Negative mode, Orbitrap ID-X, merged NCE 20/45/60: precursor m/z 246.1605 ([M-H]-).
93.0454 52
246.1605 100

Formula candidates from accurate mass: C14H21N3O (-2.8 ppm), C7H18FN9 (+3.5 ppm). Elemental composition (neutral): C14H21N3O. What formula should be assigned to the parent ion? C14H20N3O-. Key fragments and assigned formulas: 93.0454 C5H5N2-. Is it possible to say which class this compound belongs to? Organonitrogen compounds / N-arylamides. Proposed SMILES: CC(N)C1CCC(C(=O)Nc2ccncc2)CC1.
